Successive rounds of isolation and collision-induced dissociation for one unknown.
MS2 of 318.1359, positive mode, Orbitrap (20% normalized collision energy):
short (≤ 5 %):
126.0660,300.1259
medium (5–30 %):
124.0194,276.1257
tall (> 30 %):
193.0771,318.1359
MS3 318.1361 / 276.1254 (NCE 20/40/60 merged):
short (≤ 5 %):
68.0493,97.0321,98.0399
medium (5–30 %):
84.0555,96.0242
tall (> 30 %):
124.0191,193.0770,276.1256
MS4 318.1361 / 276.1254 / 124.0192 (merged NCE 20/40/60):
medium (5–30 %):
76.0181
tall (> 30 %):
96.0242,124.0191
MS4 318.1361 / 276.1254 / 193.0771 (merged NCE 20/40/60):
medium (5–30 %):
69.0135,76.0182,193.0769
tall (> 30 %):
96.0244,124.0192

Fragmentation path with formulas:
C15H17FN5O2+, minus C2H2O gives C13H15FN5O+, minus C7H12N4 gives C6H3FNO+
C15H17FN5O2+, minus C2H2O gives C13H15FN5O+, minus C3H5N3 gives C10H10FN2O+
adduct: [M+H]+
formula: C15H16FN5O2
smiles: CC(=O)Nc1cnn(C2CCN(C(=O)c3ccncc3F)C2)c1
name: N-{1-[1-(3-fluoropyridine-4-carbonyl)pyrrolidin-3-yl]-1H-pyrazol-4-yl}acetamide
